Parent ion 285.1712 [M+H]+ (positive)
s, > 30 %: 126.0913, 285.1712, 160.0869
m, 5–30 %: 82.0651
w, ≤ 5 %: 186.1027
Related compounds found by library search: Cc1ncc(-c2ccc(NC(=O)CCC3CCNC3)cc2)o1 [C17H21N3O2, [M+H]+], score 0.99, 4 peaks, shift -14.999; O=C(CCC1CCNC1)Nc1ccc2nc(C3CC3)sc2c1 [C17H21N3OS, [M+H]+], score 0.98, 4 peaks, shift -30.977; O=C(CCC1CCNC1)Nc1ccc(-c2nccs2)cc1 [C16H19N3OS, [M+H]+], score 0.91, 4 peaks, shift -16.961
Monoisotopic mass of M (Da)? 284.1637
Possible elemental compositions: C8H22ClFN8 (-0.3 ppm), C16H20N4O (+0.7 ppm), C12H25FO6 (+1.4 ppm), C13H21FN4O2 (-3.3 ppm); 6 CHNOPSFCl formulas within 5 ppm
Deduce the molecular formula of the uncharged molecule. C16H20N4O
Elemental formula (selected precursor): C16H21N4O+
Annotated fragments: 160.0869 C9H10N3+; 126.0913 C7H12NO+; 82.0651 C5H8N+
Output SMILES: C1CNCC1CCC(=O)Nc1ccc(-n2cccn2)cc1
MS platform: Orbitrap ID-X
CE: NCE 20%
